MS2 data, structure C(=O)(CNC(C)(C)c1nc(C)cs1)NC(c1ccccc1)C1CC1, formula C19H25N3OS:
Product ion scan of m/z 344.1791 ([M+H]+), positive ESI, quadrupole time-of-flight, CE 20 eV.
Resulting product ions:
[131.086,384](C10H11+) [140.054,999](C7H10NS+) [205.134,23](C12H17N2O+) [245.165,97](C15H21N2O+)
Collision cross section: 185.9
